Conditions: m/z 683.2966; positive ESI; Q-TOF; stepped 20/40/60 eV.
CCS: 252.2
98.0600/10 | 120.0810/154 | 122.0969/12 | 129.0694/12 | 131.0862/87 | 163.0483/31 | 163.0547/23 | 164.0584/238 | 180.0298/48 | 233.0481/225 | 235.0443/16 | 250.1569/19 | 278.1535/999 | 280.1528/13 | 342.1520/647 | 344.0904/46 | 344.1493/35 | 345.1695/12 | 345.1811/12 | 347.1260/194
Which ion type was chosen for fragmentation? [2M+H]+
Give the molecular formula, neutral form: C20H23NO2S
Give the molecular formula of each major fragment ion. 342.1520 C20H24NO2S+; 278.1535 C19H20NO+; 120.0810 C8H10N+
Putative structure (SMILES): Cc1c(CS(C)=O)cccc1NC(=O)C1CCCc2ccccc21
